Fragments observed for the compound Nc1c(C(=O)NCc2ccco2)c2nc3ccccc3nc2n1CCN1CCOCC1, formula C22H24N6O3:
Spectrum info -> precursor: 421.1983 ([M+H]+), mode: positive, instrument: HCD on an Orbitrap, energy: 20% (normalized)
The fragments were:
high: 324.1453 [C17H18N5O2+]	342.1556	421.1978 [C22H25N6O3+]. mid: 81.0329 [C5H5O+]	114.0908 [C6H12NO+]	378.1919 [C21H24N5O2+]	404.1709 [C22H22N5O3+].
